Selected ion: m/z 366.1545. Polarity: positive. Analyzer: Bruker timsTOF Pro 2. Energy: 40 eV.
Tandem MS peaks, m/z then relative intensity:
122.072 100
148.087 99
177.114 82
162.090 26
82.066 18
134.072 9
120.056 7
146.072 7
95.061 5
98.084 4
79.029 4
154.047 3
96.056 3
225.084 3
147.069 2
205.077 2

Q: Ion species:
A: [M+H]+
Q: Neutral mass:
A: 365.1463
Q: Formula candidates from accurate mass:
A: C17H18F3N5O (+2.4 ppm), C17H26F3NS2 (+3.7 ppm), C11H20F5N5O3 (-3.9 ppm), C16H28FNO3S2 (-6.1 ppm), C12H25F2NO9 (-6.9 ppm); 70 CHNOPSFCl formulas within 10 ppm
Q: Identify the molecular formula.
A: C17H18F3N5O
Q: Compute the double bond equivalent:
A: 10
Q: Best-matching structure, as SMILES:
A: n1ccncc1N1CCN(CC(=O)Nc2ccccc2C(F)(F)F)CC1
